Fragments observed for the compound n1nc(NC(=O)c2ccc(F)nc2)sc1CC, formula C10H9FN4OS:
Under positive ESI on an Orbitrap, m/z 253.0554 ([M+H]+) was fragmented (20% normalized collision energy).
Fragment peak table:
high (30-100%) at m/z 253.055 [C10H10FN4OS+] 124.019 [C6H3FNO+].
mid (5-30%) at m/z 56.049 194.072.
low (0-5%) at m/z 131.027 233.049 [C10H9N4OS+].
